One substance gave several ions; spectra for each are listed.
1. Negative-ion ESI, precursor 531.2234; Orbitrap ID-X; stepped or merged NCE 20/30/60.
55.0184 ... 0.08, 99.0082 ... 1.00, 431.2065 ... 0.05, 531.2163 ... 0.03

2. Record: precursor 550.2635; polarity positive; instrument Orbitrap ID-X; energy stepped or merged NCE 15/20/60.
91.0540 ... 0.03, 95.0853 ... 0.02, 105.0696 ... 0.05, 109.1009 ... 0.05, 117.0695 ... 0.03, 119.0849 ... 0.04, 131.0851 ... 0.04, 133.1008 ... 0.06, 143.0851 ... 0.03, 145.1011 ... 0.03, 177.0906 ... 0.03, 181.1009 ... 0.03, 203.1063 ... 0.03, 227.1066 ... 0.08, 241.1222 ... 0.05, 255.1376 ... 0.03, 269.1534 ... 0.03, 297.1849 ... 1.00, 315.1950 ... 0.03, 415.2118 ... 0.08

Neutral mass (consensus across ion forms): 532.2307 from 531.2234 as [M-H]-; 532.2297 from 550.2635 as [M+NH4]+
1. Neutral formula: C28H36O10
2. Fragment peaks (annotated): from the [M+NH4]+ precursor, 415.2118 C24H31O6+, 297.1849 C20H25O2+, 227.1066 C15H15O2+, 133.1008 C10H13+, 105.0696 C8H9+
3. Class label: Terpene lactones
4. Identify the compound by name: Dehydroandrographolide succinate
5. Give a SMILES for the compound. C=C1CCC2C(C)(COC(=O)CCC(=O)O)C(OC(=O)CCC(=O)O)CCC2(C)C1C=CC1=CCOC1=O
